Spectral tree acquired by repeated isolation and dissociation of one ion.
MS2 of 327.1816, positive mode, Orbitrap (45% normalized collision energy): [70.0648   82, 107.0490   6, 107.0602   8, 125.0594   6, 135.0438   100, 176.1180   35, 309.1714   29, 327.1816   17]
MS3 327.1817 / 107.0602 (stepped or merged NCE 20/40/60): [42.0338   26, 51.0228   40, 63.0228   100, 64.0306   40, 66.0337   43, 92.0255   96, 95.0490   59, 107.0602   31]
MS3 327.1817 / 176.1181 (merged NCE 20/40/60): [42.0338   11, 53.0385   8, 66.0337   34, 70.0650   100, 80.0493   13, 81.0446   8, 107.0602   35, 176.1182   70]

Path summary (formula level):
C18H23N4O2+, minus C12H16N2O2 gives C6H7N2+
C18H23N4O2+, minus C8H9NO2 gives C10H14N3+
1. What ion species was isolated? [M+H]+
2. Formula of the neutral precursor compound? C18H22N4O2
3. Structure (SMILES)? O(C)c1cccc(C(=O)NCc2nc(C)cc(N3CCCC3)n2)c1
